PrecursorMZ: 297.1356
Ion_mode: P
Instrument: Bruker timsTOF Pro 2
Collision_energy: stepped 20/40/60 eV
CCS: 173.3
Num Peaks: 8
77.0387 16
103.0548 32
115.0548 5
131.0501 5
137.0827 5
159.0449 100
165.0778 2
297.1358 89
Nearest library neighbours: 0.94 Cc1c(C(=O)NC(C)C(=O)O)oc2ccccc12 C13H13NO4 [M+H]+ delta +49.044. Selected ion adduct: [M+H]+. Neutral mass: 296.1273. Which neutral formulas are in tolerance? C14H21N2O3P (-2.2 ppm), C16H16N4O2 (+3.4 ppm), C11H16F4N4O (+7.8 ppm), C13H26ClO3P (-8.4 ppm), C13H22F2O3S (+8.6 ppm); 29 CHNOPSFCl formulas within 10 ppm. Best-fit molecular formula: C16H16N4O2. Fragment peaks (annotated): 159.0449 C10H7O2+; 137.0827 C6H9N4+; 131.0501 C9H7O+; 115.0548 C9H7+; 103.0548 C8H7+; 77.0387 C6H5+. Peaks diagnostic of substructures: 77.0387 = phenyl. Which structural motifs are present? amide; benzene ring; furan. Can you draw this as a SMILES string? Cc1c(C(=O)N2CCn3c(C)nnc3C2)oc2ccccc12. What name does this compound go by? 3-methyl-7-(3-methyl-1-benzofuran-2-carbonyl)-5H,6H,7H,8H-[1,2,4]triazolo[4,3-a]pyrazine.
